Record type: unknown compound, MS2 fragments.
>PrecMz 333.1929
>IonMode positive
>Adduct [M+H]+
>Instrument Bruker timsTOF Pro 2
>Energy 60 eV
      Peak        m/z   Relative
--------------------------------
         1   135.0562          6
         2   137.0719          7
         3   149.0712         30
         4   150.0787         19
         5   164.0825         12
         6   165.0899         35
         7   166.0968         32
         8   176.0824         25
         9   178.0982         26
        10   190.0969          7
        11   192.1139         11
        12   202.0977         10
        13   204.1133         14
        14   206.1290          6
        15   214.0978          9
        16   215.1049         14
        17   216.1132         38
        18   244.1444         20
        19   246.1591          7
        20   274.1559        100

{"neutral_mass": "332.1848", "precursor_ion": "C17H25N4O3+", "formula": "C17H24N4O3", "rdbe": "8", "smiles": "COc1c(C)nc(C2CC2)nc1N1CC2COCCC2(C(N)=O)C1"}
